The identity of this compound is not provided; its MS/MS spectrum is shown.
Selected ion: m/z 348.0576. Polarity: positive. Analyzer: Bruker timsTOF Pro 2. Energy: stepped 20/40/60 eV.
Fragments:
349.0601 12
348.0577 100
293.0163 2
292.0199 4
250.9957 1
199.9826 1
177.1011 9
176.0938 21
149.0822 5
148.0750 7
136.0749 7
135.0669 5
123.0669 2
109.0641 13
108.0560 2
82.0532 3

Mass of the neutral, [M+H]+ basis: 348.0576 - 1.0073 = 347.0503 Da
The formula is C13H14BrN7 (+2.6 ppm, RDBE 10).
Identify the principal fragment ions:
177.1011 C8H11N5+, loss of C5H4BrN2
176.0938 C8H10N5+, loss of C5H5BrN2
149.0822 C7H9N4+, loss of C6H6BrN3
148.0750 C7H8N4+, loss of C6H7BrN3
135.0669 C6H7N4+, loss of C7H8BrN3
The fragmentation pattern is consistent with Cc1cc(N(C)Cc2ncc(Br)cn2)n2nc(C)nc2n1, formula C13H14BrN7.
